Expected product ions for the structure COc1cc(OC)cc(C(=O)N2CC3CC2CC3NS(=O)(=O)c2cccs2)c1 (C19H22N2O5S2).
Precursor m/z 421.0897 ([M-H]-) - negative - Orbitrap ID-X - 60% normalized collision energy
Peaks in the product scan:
421.0889 <5> C19H21N2O5S2-
259.1078 <9> C14H15N2O3-
255.0258 <2> C10H11N2O2S2-
246.1126 <2> C14H16NO3-
232.0969 <14> C13H14NO3-
228.0148 <12> C9H10NO2S2-
216.0656 <3> C12H10NO3-
187.9837 <11> C6H6NO2S2-
180.0657 <15> C9H10NO3-
176.0345 <2> C9H6NO3-
166.0502 <2> C8H8NO3-
161.9680 <22> C4H4NO2S2-
146.9572 <89> C4H3O2S2-
96.9985 <12> C4H3NS-
82.9955 <100> C4H3S-
80.0499 <24> C5H6N-
77.9649 <5> NO2S-
64.9697 <9> HO2S-
63.9618 <46> O2S-
41.9980 <9> CNO-
